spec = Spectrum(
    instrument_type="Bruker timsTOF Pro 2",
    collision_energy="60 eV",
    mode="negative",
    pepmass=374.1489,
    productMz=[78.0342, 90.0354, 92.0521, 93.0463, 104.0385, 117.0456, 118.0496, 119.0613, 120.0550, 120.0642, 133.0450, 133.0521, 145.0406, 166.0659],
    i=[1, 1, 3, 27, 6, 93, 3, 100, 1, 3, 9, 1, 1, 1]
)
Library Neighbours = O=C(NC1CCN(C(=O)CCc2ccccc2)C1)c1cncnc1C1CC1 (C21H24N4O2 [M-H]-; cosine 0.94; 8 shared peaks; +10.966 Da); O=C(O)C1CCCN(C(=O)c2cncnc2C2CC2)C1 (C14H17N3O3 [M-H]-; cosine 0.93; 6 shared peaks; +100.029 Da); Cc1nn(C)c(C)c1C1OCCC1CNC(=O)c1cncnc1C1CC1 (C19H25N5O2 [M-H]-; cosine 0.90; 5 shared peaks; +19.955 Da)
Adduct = [M-H]-
Candidate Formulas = C20H20F3N3O (+0.9 ppm), C18H25N5S2 (+2.8 ppm), C14H23ClFN7O2 (-6.4 ppm), C15H26F4NO3P (-6.6 ppm); 81 CHNOPSFCl formulas within 10 ppm
Formula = C20H20F3N3O
Smiles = O=C(NC1CCCC1c1ccccc1C(F)(F)F)c1cncnc1C1CC1
